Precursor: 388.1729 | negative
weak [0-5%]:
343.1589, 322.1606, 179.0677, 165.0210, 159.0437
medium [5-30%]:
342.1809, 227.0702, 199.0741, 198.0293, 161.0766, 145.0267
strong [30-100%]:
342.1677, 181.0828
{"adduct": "[M+HCOO]-", "neutral_mass": "343.1759", "candidate_formulas": "C18H30ClNOS (+3.0 ppm), C18H24F3NO2 (-3.5 ppm), C16H23F6N (+3.6 ppm), C19H25N3OS (+8.3 ppm); 39 CHNOPSFCl formulas within 10 ppm", "formula": "C18H24F3NO2", "fragments": "342.1677 C18H23F3NO2-; 199.0741 C11H10F3-; 181.0828 C11H11F2-", "rdbe": "6", "smiles": "CCC(Cc1ccc(C(F)(F)F)cc1)C(=O)NCC1CCCOC1", "instrument": "Bruker timsTOF Pro 2", "collision_energy": "40 eV", "ccs": "189.5"}
